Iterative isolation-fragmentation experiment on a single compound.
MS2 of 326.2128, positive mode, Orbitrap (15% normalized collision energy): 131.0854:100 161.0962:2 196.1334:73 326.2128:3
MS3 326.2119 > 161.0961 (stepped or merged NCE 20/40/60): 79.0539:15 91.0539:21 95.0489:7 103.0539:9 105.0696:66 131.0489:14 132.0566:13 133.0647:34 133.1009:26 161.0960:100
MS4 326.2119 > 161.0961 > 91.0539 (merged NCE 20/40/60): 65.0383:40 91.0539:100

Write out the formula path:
C21H28NO2+ -(C10H15NO)-> C11H13O+ -(C4H6O)-> C7H7+
Adduct: [M+H]+
Formula: C21H27NO2
Smiles: CCc1ccccc1OCC(O)CNC1CCCc2ccccc21
